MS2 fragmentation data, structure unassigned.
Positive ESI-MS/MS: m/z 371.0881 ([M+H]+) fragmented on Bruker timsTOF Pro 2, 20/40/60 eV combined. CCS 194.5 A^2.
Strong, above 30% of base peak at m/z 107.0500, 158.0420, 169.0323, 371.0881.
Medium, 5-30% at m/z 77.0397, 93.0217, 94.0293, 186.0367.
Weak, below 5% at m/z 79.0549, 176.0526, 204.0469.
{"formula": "C16H16F2N2O4S", "name": "6-(2,2-difluoroethoxy)-N-[(4-methanesulfonylphenyl)methyl]pyridine-2-carboxamide", "smiles": "CS(=O)(=O)c1ccc(CNC(=O)c2cccc(OCC(F)F)n2)cc1"}
